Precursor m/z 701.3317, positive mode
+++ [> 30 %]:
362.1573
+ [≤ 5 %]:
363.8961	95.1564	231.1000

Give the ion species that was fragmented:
[2M+Na]+
What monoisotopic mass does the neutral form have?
339.1695
Based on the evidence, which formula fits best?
C18H21N5O2
Instrument:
Bruker timsTOF Pro 2
Which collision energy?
40 eV
CCS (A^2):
252.3
